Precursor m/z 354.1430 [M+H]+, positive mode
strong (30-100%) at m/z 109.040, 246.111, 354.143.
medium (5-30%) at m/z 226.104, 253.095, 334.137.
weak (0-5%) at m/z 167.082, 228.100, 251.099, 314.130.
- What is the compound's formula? C17H18F3N3O2
- Note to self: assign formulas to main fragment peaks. 334.137 C17H18F2N3O2+, 246.111 C12H15F3NO+, 109.040 C5H5N2O+
- Which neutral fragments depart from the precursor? FH (hydrogen fluoride) to 334.137
- Which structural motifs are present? amide; benzene ring; morpholine; pyrazole; trifluoromethyl
- Known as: 5-methyl-4-(5-methyl-1H-pyrazole-4-carbonyl)-2-[3-(trifluoromethyl)phenyl]morpholine
- Write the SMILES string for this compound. N1(C(=O)c2cn[nH]c2C)CC(c2cccc(C(F)(F)F)c2)OCC1C
- MS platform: Bruker timsTOF Pro 2
- Which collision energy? 20 eV
- CCS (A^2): 174.7
